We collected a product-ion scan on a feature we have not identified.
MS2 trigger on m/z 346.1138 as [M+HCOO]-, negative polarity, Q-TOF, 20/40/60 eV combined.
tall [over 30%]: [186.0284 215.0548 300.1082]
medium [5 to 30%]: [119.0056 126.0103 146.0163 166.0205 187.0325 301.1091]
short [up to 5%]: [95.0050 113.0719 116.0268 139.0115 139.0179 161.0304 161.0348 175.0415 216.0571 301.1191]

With [M+HCOO]- as the ion type, we get M = 346.1138 - 44.9982 = 301.1156.
Formula: C12H14F3N5O, +1.8 ppm, RDBE 7 (one of 33 candidates at 10 ppm).
Formulas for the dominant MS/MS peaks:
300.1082 C12H13F3N5O-, loss of formic acid from the adduct (CH2O2)
215.0548 C8H6F3N4-, loss of C5H9NO3
186.0284 C7H3F3N3-, loss of C6H12N2O3
166.0205 C7H2F2N3-, loss of C6H13FN2O3
146.0163 C7HFN3-, loss of C6H14F2N2O3
Assign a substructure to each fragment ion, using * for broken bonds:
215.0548 *NCc1nnc2ccc(C(F)(F)F)cn12
186.0284 *c1nnc2ccc(C(F)(F)F)cn12
Solution: 3-(propan-2-yl)-1-{[6-(trifluoromethyl)-[1,2,4]triazolo[4,3-a]pyridin-3-yl]methyl}urea (C12H14F3N5O), SMILES CC(C)NC(=O)NCc1nnc2ccc(C(F)(F)F)cn12.
